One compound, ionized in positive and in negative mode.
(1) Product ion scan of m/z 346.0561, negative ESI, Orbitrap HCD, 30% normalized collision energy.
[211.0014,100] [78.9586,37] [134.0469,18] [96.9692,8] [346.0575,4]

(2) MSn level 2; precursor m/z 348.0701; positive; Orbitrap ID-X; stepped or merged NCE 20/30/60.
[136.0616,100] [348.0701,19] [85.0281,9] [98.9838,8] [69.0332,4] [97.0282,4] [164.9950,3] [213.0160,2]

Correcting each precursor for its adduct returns 347.0634 from 346.0561 as [M-H]-; 347.0628 from 348.0701 as [M+H]+.
{"formula": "C10H14N5O7P", "fragments": "from the [M-H]- precursor, 211.0014 C5H8O7P-; 134.0469 C5H4N5-; 96.9692 H2O4P-; 78.9586 O3P-", "class": "Nucleosides, nucleotides, and analogues > Ribonucleoside 3'-phosphates", "np_class": "Carbohydrates > Nucleosides > Purine nucleos(t)ides", "smiles": "Nc1ncnc2c1ncn2C1OC(CO)C(OP(=O)(O)O)C1O", "name": "3'-Adenylic acid"}
